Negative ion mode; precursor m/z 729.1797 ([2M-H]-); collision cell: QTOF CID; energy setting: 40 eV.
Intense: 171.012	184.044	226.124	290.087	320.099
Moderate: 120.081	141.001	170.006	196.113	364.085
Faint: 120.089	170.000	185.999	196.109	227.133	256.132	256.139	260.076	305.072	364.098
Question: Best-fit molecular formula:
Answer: C17H19NO6S
Question: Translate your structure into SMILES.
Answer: COc1cc(S(=O)(=O)N(C)c2cccc(C)c2)cc(C(=O)O)c1OC
